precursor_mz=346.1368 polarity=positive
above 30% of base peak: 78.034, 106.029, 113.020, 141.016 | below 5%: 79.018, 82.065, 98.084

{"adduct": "[M+H]+", "neutral_mass": "345.1289", "formula": "C18H17F2N3O2", "precursor_ion": "C18H18F2N3O2+", "fragments": "141.016 C7H3F2O+, 113.020 C6H3F2+, 106.029 C6H4NO+, 98.084 C5H10N2+, 79.018 C5H3O+, 78.034 C5H4N+", "smiles": "N#Cc1ccc(CN2CCCN(C(=O)c3ccc(F)cc3F)CC2)o1", "instrument": "Bruker timsTOF Pro 2", "collision_energy": "60 eV", "ccs": "177.7"}
